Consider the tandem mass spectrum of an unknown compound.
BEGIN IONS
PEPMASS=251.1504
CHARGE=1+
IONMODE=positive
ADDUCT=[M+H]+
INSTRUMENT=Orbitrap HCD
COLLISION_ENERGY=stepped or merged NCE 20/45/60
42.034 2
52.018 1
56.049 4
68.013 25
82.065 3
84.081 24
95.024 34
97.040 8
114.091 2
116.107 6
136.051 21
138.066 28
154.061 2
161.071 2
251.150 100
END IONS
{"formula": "C12H18N4O2", "smiles": "C1C(OC)CCCN1C(=O)c1cnc(C)nc1N"}
